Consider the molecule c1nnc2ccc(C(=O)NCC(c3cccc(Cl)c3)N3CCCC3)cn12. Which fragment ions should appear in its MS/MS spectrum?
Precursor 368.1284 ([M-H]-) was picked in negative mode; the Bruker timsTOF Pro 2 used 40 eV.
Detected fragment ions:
* 118.041,100.0 [C6H4N3-]
* 91.030,13.1
* 174.053,5.5
Ion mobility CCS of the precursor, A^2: 194.9
